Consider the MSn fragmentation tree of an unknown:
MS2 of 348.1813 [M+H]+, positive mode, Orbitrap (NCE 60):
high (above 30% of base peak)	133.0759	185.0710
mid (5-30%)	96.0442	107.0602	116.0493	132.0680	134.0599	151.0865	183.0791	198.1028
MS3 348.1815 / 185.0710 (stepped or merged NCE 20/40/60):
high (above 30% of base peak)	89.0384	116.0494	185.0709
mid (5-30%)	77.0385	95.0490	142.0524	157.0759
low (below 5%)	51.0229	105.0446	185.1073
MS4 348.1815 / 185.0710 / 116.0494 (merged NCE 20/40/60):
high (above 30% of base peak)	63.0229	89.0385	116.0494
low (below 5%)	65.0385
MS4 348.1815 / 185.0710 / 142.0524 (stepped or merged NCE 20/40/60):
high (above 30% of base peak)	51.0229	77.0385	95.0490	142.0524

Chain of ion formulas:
C20H22N5O+, minus C9H13N3 gives C11H9N2O+, minus C3H3NO gives C8H6N+
C20H22N5O+, minus C9H13N3 gives C11H9N2O+, minus C2H3O gives C9H6N2+
formula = C20H21N5O
smiles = CN(C(=O)c1cc(-c2ccccc2)nn1C)C1CN(c2ccccn2)C1
